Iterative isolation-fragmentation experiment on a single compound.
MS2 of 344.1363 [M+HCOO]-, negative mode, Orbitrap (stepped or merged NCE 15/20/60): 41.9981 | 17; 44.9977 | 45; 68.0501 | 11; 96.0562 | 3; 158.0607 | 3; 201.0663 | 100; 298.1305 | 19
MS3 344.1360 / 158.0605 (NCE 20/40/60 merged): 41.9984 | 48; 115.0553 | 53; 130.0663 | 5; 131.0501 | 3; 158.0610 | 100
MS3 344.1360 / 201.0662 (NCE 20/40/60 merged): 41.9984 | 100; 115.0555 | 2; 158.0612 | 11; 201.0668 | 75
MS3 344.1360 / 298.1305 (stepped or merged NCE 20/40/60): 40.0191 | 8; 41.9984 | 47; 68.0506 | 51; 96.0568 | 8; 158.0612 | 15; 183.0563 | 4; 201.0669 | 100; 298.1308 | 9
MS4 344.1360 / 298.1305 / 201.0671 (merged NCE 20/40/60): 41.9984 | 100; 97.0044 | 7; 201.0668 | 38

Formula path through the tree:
C16H18N5O4-, minus C6H10N4O3 gives C10H8NO-
C16H18N5O4-, minus C5H9N3O2 gives C11H9N2O2-
C16H18N5O4-, minus CH2O2 gives C15H16N5O2-, minus C4H7N3 gives C11H9N2O2-
Question: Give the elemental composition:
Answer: C15H17N5O2
Question: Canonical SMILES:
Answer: CCn1nncc1C(=O)N1Cc2ccccc2CC1C(N)=O
